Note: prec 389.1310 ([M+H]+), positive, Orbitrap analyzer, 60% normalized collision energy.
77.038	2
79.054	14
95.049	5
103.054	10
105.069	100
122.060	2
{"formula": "C23H20N2O2S", "diagnostic_ions": "77.038 = phenyl", "smiles": "Oc1cc(O)ccc1-c1csc(=Nc2ccccc2)n1CCc1ccccc1"}
